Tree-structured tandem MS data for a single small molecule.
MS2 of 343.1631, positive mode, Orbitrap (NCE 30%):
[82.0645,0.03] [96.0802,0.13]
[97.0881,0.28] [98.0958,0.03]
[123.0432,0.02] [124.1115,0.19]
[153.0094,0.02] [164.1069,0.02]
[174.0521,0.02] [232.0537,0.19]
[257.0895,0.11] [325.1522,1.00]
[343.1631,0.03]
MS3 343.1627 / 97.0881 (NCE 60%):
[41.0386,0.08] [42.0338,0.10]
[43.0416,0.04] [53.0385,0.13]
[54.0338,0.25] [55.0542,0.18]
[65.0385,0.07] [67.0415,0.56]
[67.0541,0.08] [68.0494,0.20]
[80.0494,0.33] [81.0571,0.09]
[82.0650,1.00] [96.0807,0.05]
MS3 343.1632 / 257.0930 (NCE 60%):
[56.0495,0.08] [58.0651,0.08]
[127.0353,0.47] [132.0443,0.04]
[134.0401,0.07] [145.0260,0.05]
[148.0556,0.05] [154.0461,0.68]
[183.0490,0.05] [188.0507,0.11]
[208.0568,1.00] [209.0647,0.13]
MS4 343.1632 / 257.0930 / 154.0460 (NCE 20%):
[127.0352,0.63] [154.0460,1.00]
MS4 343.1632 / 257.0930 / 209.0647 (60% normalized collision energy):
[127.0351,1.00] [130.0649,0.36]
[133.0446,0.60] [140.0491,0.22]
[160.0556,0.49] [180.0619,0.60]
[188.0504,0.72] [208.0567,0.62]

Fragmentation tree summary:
C17H22F3N2O2+, minus C11H11F3NO2 gives C6H11N+
Adduct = [M+H]+
Formula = C17H21F3N2O2
Smiles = CC1(O)CCCN(C2CCN(c3ccccc3C(F)(F)F)C2=O)C1
